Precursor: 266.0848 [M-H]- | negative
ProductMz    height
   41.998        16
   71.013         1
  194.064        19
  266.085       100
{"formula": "C13H17NO3S", "precursor_ion": "C13H16NO3S-", "fragments": "194.064 C10H12NOS-; 41.998 CNO-", "smiles": "O=C(O)CCNC(=O)c1cc2c(s1)CCCCC2", "instrument": "Orbitrap ID-X", "collision_energy": "NCE 20"}
